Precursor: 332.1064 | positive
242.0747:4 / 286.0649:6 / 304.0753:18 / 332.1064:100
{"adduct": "[M+H]+", "formula": "C16H17N3O3S", "fragments": "304.0753 C14H14N3O3S+, 286.0649 C14H12N3O2S+, 242.0747 C13H12N3S+", "smiles": "CCOC(=O)c1cnc(SC)nc1NCC(=O)c1ccccc1", "instrument": "Orbitrap ID-X", "collision_energy": "NCE 20"}
